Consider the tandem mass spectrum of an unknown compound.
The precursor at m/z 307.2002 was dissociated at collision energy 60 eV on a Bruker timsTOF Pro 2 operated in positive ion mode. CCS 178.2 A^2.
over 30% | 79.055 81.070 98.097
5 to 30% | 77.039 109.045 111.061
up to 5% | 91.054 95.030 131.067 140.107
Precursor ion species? [M+H]+
State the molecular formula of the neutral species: C15H25F3N2O
Structure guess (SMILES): CC(=O)NC1CCC(NC2CCC(C(F)(F)F)CC2)CC1
